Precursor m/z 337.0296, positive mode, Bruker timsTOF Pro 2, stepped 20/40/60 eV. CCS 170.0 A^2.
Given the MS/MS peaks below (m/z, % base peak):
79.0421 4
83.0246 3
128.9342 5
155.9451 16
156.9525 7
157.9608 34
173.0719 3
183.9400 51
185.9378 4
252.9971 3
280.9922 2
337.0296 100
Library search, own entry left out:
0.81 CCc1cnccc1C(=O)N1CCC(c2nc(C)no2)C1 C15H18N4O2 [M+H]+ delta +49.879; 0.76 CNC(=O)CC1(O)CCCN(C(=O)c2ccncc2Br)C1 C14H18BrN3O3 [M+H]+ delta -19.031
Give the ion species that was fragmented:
[M+H]+
Which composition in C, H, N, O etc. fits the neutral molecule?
C13H13BrN4O2
Functional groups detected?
amide, pyridine, pyrrolidine, aryl bromide
2D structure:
C1(c2nc(C)no2)CCN(C(=O)c2ccncc2Br)C1
